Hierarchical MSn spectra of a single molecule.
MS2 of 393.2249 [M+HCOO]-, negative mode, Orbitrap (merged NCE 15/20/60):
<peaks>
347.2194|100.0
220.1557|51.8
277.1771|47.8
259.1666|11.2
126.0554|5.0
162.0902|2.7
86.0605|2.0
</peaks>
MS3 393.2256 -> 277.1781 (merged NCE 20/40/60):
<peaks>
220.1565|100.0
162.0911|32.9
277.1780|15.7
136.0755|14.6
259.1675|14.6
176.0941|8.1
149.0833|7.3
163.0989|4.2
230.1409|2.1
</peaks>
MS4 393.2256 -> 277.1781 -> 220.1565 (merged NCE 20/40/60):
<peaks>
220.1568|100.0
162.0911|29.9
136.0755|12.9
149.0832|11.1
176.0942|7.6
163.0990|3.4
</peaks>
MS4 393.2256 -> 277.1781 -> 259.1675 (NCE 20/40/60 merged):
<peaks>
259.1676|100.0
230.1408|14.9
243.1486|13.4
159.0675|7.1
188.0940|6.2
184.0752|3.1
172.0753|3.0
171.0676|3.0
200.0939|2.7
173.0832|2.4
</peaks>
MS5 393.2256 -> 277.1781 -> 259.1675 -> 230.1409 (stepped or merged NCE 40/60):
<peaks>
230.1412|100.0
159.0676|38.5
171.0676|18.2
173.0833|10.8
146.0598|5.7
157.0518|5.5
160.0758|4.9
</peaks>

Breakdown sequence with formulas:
C18H29N6O4- -(C5H8O3)-> C13H21N6O- -(C2H3NO)-> C11H18N5-
C18H29N6O4- -(C5H8O3)-> C13H21N6O- -(H2O)-> C13H19N6- -(CH3N)-> C12H16N5-
1. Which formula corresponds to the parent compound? C17H28N6O2
2. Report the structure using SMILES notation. CCCC(=O)NCC(=O)Nc1c(C)nc(N2CCN(C)CC2)nc1C
